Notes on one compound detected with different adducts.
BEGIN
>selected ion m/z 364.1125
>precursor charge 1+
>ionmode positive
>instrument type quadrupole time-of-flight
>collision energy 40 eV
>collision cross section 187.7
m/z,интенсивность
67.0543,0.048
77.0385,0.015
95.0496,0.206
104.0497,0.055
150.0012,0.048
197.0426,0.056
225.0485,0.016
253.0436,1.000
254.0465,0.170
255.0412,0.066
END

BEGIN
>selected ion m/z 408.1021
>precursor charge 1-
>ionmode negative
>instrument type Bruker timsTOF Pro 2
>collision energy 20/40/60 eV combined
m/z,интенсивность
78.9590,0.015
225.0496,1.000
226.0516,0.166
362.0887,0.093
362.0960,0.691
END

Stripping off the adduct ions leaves 363.1052 from 364.1125 as [M+H]+; 363.1039 from 408.1021 as [M+HCOO]-.
formula	C20H17N3O2S
fragments	from the [M+H]+ precursor, 253.0436 C14H9N2OS+; 95.0496 C6H7O+; 67.0543 C5H7+
smiles	O=C(NCCc1ccco1)c1cn(-c2ccccc2)nc1-c1cccs1
